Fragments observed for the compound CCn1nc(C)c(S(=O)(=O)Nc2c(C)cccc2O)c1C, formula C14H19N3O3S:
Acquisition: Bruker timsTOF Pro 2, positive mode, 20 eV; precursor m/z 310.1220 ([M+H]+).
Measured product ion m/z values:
122.061 9 C7H8NO+
123.069 6 C7H9NO+
124.100 5 C7H12N2+
125.108 3 C7H13N2+
187.054 9 C7H11N2O2S+
189.070 100 C7H13N2O2S+
310.123 73 C14H20N3O3S+
